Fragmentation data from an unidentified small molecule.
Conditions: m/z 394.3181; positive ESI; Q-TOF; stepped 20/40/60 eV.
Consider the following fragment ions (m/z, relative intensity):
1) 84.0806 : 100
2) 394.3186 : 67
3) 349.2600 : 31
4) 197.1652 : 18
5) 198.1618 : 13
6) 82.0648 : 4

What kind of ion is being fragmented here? [M+H]+. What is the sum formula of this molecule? C21H39N5O2. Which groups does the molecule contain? amide, tertiary amine, urea, piperazine, pyrrolidine. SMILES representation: CN1CCCC1C(=O)N1CCN(C(=O)NCC2(N(C)C)CCCCCC2)CC1.
